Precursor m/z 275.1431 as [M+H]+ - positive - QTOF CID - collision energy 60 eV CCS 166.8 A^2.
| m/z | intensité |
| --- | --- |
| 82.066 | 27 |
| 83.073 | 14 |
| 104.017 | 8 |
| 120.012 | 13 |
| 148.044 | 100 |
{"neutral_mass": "274.1351", "precursor_ion": "C12H23N2O3S+", "fragments": "148.044 C5H10NO2S+; 120.012 C3H6NO2S+; 104.017 C3H6NOS+; 83.073 C5H9N+; 82.066 C5H8N+", "formula": "C12H22N2O3S", "rdbe": "3", "groups": "amide; tertiary amine", "smiles": "O=S1(=O)CCN(CC(=O)N(C)C2CC2(C)C)CC1"}
